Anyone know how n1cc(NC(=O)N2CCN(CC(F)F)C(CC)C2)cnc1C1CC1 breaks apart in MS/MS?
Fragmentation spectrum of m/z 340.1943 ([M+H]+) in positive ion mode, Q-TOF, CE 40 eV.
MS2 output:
162.067:100 134.036:11 179.136:6 108.062:4
